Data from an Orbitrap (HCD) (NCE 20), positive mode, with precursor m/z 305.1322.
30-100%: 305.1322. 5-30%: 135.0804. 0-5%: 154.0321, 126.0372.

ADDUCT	[M+H]+
FORMULA	C16H20N2O2S
FRAGMENTS	154.0321 C7H8NOS+; 135.0804 C9H11O+
SMILES	COc1ccc(CCNC(=O)Cc2sc(C)nc2C)cc1
